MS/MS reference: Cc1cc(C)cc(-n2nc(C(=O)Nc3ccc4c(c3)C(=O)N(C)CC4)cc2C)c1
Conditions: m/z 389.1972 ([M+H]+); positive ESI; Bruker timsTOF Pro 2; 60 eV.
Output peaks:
**Tall [over 30%]** 213.1027 [C13H13N2O+], 170.0841 [C11H10N2+], 169.0765 [C11H9N2+]
**Medium [5 to 30%]** 155.0611 [C10H7N2+], 144.0809 [C10H10N+], 143.0735 [C10H9N+], 115.0546 [C9H7+], 117.0706 [C9H9+], 158.0971, 198.0791 [C12H10N2O+]
**Short [up to 5%]** 142.0673 [C10H8N+], 183.0921 [C12H11N2+]
CCS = 211.8
